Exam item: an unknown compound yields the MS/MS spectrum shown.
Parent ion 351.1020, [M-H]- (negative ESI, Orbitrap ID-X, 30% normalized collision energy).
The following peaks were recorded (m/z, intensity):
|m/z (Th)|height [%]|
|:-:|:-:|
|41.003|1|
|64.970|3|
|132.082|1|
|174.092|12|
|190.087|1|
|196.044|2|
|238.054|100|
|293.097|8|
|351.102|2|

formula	C16H20N2O5S
smiles	C=CCN(CC(=O)O)S(=O)(=O)c1ccc2c(c1)CCCN2C(C)=O
